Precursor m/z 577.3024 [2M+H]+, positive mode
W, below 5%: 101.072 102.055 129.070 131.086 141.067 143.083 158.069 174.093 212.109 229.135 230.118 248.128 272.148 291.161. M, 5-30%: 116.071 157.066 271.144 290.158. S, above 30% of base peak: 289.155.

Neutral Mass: 288.1474
Formula: C16H20N2O3
Precursor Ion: C32H41N4O6+
Fragments: 289.155 C16H21N2O3+; 271.144 C16H19N2O2+; 157.066 C11H9O+
Smiles: CC(=O)N1CC(NC(=O)C2(O)CCc3ccccc3C2)C1
Instrument: Bruker timsTOF Pro 2
Collision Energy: stepped 20/40/60 eV
Ccs: 237.5
